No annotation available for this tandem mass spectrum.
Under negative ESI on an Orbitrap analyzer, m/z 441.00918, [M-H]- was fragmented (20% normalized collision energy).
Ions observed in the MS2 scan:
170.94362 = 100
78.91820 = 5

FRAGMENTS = 78.91820 Br-
FORMULA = C20H15BrN2O5
SMILES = N(N=Cc1ccc(COc2ccc(Br)cc2)o1)C(=O)c1ccc2c(c1)OCO2
